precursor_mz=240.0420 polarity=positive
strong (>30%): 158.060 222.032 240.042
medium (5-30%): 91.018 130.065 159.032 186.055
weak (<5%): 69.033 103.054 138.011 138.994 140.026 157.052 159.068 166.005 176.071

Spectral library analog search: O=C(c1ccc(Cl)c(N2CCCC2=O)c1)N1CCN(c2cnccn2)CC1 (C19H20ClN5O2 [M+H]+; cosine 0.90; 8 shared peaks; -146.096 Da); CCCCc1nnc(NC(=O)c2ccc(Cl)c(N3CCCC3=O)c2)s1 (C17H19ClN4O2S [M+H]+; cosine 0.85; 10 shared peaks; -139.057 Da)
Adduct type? [M+H]+
Elemental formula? C11H10ClNO3
Ion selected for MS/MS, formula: C11H11ClNO3+
Losses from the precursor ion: H2O (water) to 222.032
Does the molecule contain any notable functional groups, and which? carboxylic acid; lactam; benzene ring; aryl chloride
Annotated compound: 4-chloro-3-(2-oxopyrrolidin-1-yl)benzoic Acid
Assigned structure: O=C(O)c1ccc(Cl)c(N2CCCC2=O)c1
Instrument: Orbitrap ID-X
Energy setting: NCE 20/30/60 merged
